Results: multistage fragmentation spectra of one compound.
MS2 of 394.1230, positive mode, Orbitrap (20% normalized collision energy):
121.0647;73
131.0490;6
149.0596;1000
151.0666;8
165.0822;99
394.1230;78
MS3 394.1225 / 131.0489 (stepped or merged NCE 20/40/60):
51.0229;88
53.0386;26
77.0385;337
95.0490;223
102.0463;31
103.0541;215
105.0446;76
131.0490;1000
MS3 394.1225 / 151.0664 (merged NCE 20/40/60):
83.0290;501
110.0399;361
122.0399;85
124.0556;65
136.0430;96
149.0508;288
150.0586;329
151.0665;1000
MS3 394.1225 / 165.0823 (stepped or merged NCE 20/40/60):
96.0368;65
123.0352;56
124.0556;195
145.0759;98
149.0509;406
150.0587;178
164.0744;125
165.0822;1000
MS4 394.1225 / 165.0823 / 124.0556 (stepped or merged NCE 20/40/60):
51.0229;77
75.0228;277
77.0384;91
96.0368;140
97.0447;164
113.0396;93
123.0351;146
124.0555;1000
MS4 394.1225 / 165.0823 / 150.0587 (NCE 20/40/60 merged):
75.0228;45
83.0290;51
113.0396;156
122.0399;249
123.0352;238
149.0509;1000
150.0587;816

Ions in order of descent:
C18H21FN3O4S+, minus C9H14FN3O3S gives C9H7O+
C18H21FN3O4S+, minus C10H13NO4S gives C8H8FN2+
C18H21FN3O4S+, minus C9H11NO4S gives C9H10FN2+, minus C2H3N gives C7H7FN+
C18H21FN3O4S+, minus C9H11NO4S gives C9H10FN2+, minus CH3 gives C8H7FN2+
1. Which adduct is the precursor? [M+H]+
2. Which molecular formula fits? C18H20FN3O4S
3. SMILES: CCOc1ccccc1C(=O)NCCN1c2cc(F)ccc2N(C)S1(=O)=O
